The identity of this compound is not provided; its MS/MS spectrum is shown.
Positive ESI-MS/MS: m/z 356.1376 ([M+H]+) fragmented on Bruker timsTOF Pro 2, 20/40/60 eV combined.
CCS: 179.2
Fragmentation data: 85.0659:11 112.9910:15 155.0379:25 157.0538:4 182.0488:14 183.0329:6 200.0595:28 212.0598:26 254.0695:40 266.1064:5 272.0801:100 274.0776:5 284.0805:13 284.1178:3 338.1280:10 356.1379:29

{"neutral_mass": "355.1299", "precursor_ion": "C16H23ClN3O4+", "fragments": "272.0801 C11H15ClN3O3+; 254.0695 C11H13ClN3O2+; 200.0595 C8H11ClN3O+", "formula": "C16H22ClN3O4", "rdbe": "7", "groups": "carboxylic acid; amide; pyrimidine; aryl chloride", "smiles": "n1cc(Cl)c(C(=O)N(CCC(=O)O)C2CCOCC2)nc1C(C)C"}
